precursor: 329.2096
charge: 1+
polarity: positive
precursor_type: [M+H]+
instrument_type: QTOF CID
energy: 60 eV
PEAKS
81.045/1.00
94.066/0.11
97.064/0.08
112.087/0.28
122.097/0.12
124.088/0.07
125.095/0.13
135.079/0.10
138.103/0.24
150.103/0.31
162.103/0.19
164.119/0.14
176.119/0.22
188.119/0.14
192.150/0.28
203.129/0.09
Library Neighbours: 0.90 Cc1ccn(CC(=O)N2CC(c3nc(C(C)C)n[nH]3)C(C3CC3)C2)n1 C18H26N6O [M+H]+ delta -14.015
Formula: C17H24N6O
Fragments: 192.150 C11H18N3+, 150.103 C8H12N3+, 81.045 C4H5N2+
Smiles: CC(C)c1n[nH]c(C2CN(C(=O)Cn3cccn3)CC2C2CC2)n1
